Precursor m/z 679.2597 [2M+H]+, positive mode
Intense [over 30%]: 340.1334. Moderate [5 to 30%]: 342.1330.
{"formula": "C15H21N3O4S", "precursor_ion": "C30H43N6O8S2+", "instrument": "Bruker timsTOF Pro 2", "collision_energy": "20 eV", "ccs": "248.5"}
